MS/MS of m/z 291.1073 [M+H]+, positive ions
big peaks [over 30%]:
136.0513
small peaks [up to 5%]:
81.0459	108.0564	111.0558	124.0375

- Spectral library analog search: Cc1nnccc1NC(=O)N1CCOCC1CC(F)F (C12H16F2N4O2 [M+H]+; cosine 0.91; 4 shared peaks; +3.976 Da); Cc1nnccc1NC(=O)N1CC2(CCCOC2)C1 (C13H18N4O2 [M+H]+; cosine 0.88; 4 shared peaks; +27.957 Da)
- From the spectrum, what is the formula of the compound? C11H13F3N4O2
- What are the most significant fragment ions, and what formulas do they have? 111.0558 C5H7N2O+
- Compound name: 3-methoxy-N-(3-methylpyridazin-4-yl)-3-(trifluoromethyl)azetidine-1-carboxamide
- Suggested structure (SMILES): COC1(C(F)(F)F)CN(C(=O)Nc2ccnnc2C)C1
- Instrument: Bruker timsTOF Pro 2
- CE: 40 eV
- CCS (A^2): 163.4
